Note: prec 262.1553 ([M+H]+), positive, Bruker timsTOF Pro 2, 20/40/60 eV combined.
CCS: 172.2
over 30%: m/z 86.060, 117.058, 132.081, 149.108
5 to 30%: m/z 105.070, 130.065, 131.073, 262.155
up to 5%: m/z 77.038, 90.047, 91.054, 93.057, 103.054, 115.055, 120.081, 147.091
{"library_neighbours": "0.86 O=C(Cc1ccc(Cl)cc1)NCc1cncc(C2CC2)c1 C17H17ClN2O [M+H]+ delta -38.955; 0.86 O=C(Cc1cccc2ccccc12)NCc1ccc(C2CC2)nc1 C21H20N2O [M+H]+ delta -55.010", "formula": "C14H19N3O2", "diagnostic_ions": "91.054 = benzyl/tropylium", "smiles": "O=C(NCc1ccc2c(c1)CNC2)C1COCCN1"}
